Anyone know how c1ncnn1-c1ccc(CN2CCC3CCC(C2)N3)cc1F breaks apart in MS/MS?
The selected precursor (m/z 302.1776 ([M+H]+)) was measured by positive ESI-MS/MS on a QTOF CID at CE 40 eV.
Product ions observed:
95.029:2[C6H4F+] 96.025:3 98.097:2[C6H12N+] 102.034:7[C7H4N+] 122.040:31[C7H5FN+] 149.052:87 176.063:100[C9H7FN3+] 302.178:4[C16H21FN5+]
CCS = 173.9
